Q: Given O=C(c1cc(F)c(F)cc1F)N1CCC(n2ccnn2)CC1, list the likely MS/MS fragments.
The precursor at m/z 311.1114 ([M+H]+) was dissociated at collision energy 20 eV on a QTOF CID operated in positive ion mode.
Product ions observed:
(159.0055,46%)
(188.0322,4%)
(242.0791,100%)
(311.1115,12%)
Ion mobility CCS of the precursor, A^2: 173.8
